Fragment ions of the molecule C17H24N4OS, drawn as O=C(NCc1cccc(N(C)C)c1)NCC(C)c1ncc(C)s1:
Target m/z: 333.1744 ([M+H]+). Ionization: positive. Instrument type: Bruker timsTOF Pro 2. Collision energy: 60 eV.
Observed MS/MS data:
strong (>30%): 73.0107 106.0655 [C7H8N+] 112.0220 [C5H6NS+] 126.0374 [C6H8NS+] 127.0453 [C6H9NS+] 128.0529 [C6H10NS+] 140.0534 [C7H10NS+] 175.1232 [C11H15N2+]
medium (5-30%): 77.0388 [C6H5+] 79.0543 [C6H7+] 87.0262 91.0543 [C7H7+] 100.0212 [C4H6NS+] 113.0286 [C5H7NS+] 118.0659 [C8H8N+] 119.0730 [C8H9N+] 134.0966 [C9H12N+] 135.0922 [C8H11N2+] 161.1059 [C10H13N2+] 163.1238 [C10H15N2+]
Ion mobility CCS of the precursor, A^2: 179.4
